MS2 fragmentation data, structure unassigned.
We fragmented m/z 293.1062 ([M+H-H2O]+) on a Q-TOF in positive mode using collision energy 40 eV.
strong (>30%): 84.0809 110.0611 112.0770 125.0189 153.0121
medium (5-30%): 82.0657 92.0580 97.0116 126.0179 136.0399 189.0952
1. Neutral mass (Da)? 310.1084
2. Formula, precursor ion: C15H18ClN2O2+
3. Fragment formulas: 153.0121 C8H6ClO+; 112.0770 C6H10NO+; 110.0611 C6H8NO+; 84.0809 C5H10N+; 82.0657 C5H8N+
4. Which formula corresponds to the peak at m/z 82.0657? C5H8N+
5. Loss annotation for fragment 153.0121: C7H12N2O
6. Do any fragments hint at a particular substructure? 84.0809 = tetrahydropyridinium (piperidine type)
7. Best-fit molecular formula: C15H19ClN2O3
8. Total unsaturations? 7
9. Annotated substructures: amide; alcohol; benzene ring; piperidine; aryl chloride
10. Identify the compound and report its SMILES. Cc1c(Cl)cccc1C(=O)N1CCCC(O)(CC(N)=O)C1
